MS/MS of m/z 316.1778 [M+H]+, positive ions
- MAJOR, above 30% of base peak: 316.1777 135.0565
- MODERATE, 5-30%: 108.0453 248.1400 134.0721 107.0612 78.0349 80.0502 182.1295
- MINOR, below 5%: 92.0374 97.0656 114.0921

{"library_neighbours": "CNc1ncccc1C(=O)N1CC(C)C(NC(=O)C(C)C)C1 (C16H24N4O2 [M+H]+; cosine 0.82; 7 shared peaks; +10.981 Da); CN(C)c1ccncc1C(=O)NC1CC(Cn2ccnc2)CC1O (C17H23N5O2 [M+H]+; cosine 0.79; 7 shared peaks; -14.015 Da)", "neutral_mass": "315.1695", "formula": "C16H21N5O2", "fragments": "248.1400 C13H18N3O2+; 135.0565 C7H7N2O+; 108.0453 C6H6NO+", "smiles": "CNc1ncccc1C(=O)NC1CC(Cn2ccnc2)CC1O", "instrument": "Bruker timsTOF Pro 2", "collision_energy": "20/40/60 eV combined", "ccs": "173.1"}
